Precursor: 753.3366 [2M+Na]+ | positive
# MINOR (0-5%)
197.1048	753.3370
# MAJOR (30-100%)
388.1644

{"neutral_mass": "365.1739", "formula": "C21H23N3O3", "groups": "urea, benzene ring, indole", "smiles": "CCN(Cc1ccc2[nH]ccc2c1)C(=O)NC(C)c1ccc2c(c1)OCO2", "instrument": "Bruker timsTOF Pro 2", "collision_energy": "stepped 20/40/60 eV", "ccs": "258.5"}
